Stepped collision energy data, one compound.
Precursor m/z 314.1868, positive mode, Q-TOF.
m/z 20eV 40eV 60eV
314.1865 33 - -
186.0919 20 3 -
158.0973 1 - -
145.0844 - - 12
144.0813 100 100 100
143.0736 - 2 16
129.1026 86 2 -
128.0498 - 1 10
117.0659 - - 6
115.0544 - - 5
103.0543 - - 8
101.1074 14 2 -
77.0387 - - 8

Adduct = [M+H]+
Formula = C18H23N3O2
Smiles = CN1CCCN(C(=O)CCc2cn(C)c3ccccc23)CC1=O
Name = 1-methyl-4-[3-(1-methyl-1H-indol-3-yl)propanoyl]-1,4-diazepan-2-one
